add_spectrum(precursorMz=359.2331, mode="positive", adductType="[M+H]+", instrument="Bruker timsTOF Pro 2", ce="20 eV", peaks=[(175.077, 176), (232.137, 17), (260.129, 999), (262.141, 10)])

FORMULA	C21H30N2O3
FRAGMENTS	260.129 C15H18NO3+; 175.077 C11H11O2+
GROUPS	amide; benzene ring
NAME	N-[2-(azepan-1-yl)-2-oxoethyl]-N-ethyl-3,3-dimethyl-2,3-dihydro-1-benzofuran-7-carboxamide
SMILES	CCN(CC(=O)N1CCCCCC1)C(=O)c1cccc2c1OCC2(C)C
